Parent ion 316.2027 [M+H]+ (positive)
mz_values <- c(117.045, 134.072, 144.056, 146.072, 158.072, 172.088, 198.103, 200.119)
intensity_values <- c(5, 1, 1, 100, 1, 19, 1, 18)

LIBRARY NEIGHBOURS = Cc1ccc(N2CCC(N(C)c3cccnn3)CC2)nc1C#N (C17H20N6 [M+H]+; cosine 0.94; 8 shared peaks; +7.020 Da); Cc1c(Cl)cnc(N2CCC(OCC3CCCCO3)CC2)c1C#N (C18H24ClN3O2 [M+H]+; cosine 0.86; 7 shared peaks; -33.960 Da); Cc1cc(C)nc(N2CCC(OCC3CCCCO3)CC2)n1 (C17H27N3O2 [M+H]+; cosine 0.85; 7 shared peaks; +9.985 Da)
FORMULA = C18H25N3O2
PRECURSOR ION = C18H26N3O2+
GROUPS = nitrile; pyridine; piperidine
SMILES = C1CCOC(COC2CCN(c3ccc(C)c(C#N)n3)CC2)C1
NAME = 3-methyl-6-{4-[(oxan-2-yl)methoxy]piperidin-1-yl}pyridine-2-carbonitrile
INSTRUMENT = Bruker timsTOF Pro 2
COLLISION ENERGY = 40 eV
CCS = 168.8
